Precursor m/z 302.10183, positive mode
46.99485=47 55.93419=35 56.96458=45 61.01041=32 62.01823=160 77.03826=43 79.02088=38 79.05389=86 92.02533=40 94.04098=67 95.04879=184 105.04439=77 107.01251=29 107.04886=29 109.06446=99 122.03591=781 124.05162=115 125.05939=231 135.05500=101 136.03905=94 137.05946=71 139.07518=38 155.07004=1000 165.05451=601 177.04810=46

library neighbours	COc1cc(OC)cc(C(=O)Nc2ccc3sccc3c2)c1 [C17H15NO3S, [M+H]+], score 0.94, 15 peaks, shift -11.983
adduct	[M+H]+
formula	C16H15NO5
fragments	165.05451 C9H9O3+, 136.03905 C7H6NO2+, 125.05939 C7H9O2+, 124.05162 C7H8O2+, 122.03591 C7H6O2+, 109.06446 C7H9O+, 95.04879 C6H7O+, 79.05389 C6H7+
smiles	COc1cc(OC)cc(C(=O)Nc2ccc3c(c2)OCO3)c1
instrument	Orbitrap ID-X
collision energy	60% (normalized)
